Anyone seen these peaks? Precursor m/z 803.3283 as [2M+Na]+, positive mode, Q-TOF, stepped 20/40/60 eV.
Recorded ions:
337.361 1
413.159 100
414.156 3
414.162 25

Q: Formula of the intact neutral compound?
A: C22H22N4O3
Q: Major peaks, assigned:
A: 413.159 C22H22N4NaO3+
